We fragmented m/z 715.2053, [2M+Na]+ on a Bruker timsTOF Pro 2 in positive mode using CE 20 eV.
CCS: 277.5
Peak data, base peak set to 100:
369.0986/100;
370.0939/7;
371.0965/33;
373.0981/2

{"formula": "C18H19ClN2O3", "rdbe": "10"}
